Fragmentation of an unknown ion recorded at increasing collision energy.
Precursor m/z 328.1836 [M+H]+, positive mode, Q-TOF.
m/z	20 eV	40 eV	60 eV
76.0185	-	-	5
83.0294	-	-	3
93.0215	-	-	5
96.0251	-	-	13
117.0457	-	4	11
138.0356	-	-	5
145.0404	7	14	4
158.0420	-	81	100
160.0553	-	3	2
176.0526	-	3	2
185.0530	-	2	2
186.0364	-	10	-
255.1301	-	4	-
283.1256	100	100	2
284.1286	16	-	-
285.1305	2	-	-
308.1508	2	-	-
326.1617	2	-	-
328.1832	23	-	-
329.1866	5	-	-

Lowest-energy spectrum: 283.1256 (C14H17F2N2O2+) on top. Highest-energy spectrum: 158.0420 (C7H6F2NO+) on top.
FORMULA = C16H23F2N3O2
SMILES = c1(OCC(F)F)ccnc(C(=O)N2CCCCC2CN(C)C)c1
NAME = ({1-[4-(2,2-difluoroethoxy)pyridine-2-carbonyl]piperidin-2-yl}methyl)dimethylamine
